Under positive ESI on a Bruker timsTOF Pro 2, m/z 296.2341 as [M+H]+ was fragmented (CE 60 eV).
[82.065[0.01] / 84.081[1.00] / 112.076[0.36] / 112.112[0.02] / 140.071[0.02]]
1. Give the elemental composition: C16H29N3O2
2. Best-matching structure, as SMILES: CCN(CCCN1CCCC1)C(=O)CN1CCCCC1=O
